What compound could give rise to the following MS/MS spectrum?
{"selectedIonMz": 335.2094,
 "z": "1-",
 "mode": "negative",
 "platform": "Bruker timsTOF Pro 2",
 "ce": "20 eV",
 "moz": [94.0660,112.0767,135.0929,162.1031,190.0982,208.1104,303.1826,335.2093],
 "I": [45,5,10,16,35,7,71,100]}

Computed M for [M-H]-: 335.2094 + 1.0073 = 336.2167
Formula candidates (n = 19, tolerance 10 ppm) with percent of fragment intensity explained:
C10H28N10OS -0.4 ppm, 73%
C17H28N4O3 +1.6 ppm, 100%
C15H33N2O4P -3.3 ppm, 86%
C13H24N10O +9.6 ppm, 96%
On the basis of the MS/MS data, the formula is C17H28N4O3 (+1.6 ppm; 6 rings and double bonds).
So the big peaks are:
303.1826 C16H23N4O2-, loss of methanol (CH4O)
190.0982 C10H12N3O-, loss of C7H15NO2
162.1031 C9H12N3-, loss of C8H15NO3
135.0929 C8H11N2-, loss of C9H16N2O3
94.0660 C6H8N-, loss of C11H19N3O3
Correct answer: COC1(CO)CCCN(C(=O)NCc2c(C3CCC3)cnn2C)C1 with formula C17H28N4O3
